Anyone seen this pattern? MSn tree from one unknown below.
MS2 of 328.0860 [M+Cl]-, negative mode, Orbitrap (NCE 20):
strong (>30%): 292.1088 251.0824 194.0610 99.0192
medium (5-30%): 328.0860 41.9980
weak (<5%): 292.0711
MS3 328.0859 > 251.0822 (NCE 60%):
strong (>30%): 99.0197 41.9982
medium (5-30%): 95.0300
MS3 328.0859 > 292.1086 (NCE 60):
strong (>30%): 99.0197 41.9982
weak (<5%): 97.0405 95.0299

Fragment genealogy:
C14H16ClFN3O3- -(ClH)-> C14H15FN3O3-
Formula	C14H16FN3O3
Smiles	Cc1nocc1NC(=O)NCC(C)(O)c1ccc(F)cc1
